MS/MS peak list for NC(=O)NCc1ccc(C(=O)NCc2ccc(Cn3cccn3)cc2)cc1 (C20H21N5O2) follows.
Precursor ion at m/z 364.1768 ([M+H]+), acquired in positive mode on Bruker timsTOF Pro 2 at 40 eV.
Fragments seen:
89.0388:2[C7H5+] 132.0450:19[C8H6NO+] 134.0608:5[C8H8NO+] 160.0401:53[C9H6NO2+] 177.0666:100[C9H9N2O2+] 253.1328:3[C16H17N2O+] 279.1126:3[C17H15N2O2+]
CCS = 178.8
